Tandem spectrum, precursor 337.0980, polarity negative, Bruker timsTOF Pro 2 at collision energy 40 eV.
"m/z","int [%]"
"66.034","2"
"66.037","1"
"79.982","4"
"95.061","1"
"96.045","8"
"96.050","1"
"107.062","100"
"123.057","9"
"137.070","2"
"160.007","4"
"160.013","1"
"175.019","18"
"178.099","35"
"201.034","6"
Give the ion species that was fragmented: [M-H]-. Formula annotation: C14H18N4O4S. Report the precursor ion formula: C14H17N4O4S-. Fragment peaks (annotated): 178.099 C9H12N3O-; 175.019 C5H7N2O3S-; 107.062 C6H7N2-. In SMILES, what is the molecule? O=S(=O)(NC(C)C(=O)Nc1cccc(C)n1)c1c(C)noc1C.
